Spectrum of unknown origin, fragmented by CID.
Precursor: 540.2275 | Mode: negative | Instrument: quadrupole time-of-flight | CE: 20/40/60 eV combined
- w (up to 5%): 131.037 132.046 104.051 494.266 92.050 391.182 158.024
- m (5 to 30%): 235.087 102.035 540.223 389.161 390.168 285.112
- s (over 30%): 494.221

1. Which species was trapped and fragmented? [M+HCOO]-
2. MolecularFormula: C29H29N5O3
3. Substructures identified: amide; benzene ring; pyridine; piperidine
4. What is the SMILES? O=C(NCCc1ccccn1)C1CCN(C(=O)c2nn(Cc3ccccc3)c(=O)c3ccccc23)CC1
5. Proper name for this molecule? 1-(3-benzyl-4-oxo-3,4-dihydrophthalazine-1-carbonyl)-N-[2-(pyridin-2-yl)ethyl]piperidine-4-carboxamide
